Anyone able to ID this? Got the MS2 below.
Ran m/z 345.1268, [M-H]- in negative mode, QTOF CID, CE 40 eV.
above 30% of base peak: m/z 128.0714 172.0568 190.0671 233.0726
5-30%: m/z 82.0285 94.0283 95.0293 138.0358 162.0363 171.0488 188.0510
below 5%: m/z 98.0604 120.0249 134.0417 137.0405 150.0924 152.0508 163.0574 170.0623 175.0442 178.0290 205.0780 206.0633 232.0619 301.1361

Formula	C18H19FN2O4
Smiles	CC1(C(=O)O)CCN(C(=O)CCc2ncc(-c3ccc(F)cc3)o2)C1
Name	1-{3-[5-(4-fluorophenyl)-1,3-oxazol-2-yl]propanoyl}-3-methylpyrrolidine-3-carboxylic acid
